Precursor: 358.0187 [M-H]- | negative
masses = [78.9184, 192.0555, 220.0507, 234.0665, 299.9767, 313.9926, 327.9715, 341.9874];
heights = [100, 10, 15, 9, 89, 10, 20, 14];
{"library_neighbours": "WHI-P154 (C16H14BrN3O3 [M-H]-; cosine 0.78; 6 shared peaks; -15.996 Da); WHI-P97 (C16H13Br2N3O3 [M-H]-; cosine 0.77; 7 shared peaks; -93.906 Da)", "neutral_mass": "359.0269", "formula": "C16H14BrN3O2", "diagnostic_ions": "78.9184 = bromide", "smiles": "COc1cc2ncnc(Nc3cccc(Br)c3)c2cc1OC", "instrument": "Orbitrap ID-X", "collision_energy": "NCE 60%"}
